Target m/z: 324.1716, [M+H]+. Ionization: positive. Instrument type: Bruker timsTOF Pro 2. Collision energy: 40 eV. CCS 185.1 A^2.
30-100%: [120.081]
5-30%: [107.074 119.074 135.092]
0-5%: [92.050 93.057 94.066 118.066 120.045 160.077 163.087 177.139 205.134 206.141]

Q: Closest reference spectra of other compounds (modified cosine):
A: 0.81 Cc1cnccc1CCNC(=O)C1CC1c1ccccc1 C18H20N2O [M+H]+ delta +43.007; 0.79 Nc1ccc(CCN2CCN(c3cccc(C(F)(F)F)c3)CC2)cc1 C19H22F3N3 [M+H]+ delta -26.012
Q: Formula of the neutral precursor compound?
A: C19H21N3O2
Q: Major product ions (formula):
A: 135.092 C8H11N2+; 120.081 C8H10N+; 119.074 C8H9N+
Q: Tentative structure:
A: Cc1cccc(CCNC(=O)C(C)(C)Oc2ccc(C#N)cc2)n1
Q: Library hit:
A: 2-(4-cyanophenoxy)-2-methyl-N-[2-(6-methylpyridin-2-yl)ethyl]propanamide
